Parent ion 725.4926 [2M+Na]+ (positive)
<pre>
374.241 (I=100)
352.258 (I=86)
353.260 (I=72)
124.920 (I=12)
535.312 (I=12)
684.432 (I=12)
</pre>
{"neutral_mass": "351.2522", "formula": "C19H33N3O3", "precursor_ion": "C38H66N6NaO6+", "instrument": "Bruker timsTOF Pro 2", "collision_energy": "20 eV", "ccs": "262.3"}
